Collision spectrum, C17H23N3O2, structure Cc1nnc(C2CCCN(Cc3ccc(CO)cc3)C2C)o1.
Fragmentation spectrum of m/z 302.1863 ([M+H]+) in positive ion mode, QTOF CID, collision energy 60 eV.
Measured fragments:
over 30%: m/z 77.0392 / 91.0547 / 93.0704
5 to 30%: m/z 103.0544 / 121.0654
up to 5%: m/z 79.0543 / 139.0875
Collision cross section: 177.6
